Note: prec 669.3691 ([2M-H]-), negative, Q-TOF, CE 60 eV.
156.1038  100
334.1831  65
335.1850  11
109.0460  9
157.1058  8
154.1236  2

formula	C19H26FNO3
precursor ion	C38H51F2N2O6-
fragments	156.1038 C8H14NO2-, 109.0460 C7H6F-
name	3-{1-[4-(3-fluorophenyl)-3-methylbutanoyl]piperidin-3-yl}propanoic acid
smiles	CC(CC(=O)N1CCCC(CCC(=O)O)C1)Cc1cccc(F)c1
